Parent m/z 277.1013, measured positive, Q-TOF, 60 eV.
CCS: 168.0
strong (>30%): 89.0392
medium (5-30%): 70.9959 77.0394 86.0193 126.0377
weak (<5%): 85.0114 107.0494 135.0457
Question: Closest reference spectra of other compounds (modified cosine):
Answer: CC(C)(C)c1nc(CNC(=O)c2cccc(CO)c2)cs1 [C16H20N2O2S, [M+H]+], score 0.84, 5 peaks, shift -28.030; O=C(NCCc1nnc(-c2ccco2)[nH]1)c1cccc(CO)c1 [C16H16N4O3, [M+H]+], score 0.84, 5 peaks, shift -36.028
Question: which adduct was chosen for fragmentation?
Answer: [M+H]+
Question: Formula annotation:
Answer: C14H16N2O2S
Question: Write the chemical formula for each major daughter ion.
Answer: 126.0377 C6H8NS+; 107.0494 C7H7O+; 89.0392 C7H5+; 77.0394 C6H5+
Question: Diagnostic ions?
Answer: 77.0394 = phenyl
Question: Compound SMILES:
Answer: Cc1nc(CNC(=O)c2cccc(CO)c2)sc1C
